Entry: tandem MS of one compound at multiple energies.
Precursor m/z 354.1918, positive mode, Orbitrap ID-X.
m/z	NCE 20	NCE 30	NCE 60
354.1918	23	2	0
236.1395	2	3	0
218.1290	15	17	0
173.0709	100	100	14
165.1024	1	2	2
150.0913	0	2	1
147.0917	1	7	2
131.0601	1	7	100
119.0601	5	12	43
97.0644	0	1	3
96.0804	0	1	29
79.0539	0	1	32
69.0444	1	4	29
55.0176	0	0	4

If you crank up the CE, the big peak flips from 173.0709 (C10H9N2O+) to 131.0601 (C8H7N2+).
Which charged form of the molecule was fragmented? [M+H]+
Annotated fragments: 218.1290 C12H16N3O+; 173.0709 C10H9N2O+; 131.0601 C8H7N2+; 119.0601 C7H7N2+; 96.0804 C6H10N+; 79.0539 C6H7+; 69.0444 C3H5N2+
Predicted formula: C19H23N5O2
SMILES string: O=C(CCn1ccc2cccnc21)NC1CC(Cn2cccn2)CC1O
